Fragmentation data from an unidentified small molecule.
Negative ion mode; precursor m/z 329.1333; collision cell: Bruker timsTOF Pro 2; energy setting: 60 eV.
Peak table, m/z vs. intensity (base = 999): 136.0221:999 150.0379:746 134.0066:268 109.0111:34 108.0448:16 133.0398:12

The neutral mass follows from [M-H]- as 329.1333 + 1.0073 = 330.1406 Da.
Tolerance 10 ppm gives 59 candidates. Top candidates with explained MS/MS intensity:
C11H22N8S2 -0.9 ppm, 100%
C18H22N2O2S +1.1 ppm, 100%
C10H18N8O5 +1.7 ppm, 100%
C13H17F3N6O -3.1 ppm, 100%
Fragment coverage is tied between C18H22N2O2S and C11H22N8S2; the assignment is C18H22N2O2S (+1.1 ppm, RDBE 9).
Subformula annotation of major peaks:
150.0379 C8H8NS-, loss of C10H13NO2
109.0111 C6H5S-, loss of C12H16N2O2
Conclusion: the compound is Cc1ccc(C(=O)NC(C)c2ccc(SC(C)C)cc2)c(=O)[nH]1, formula C18H22N2O2S.
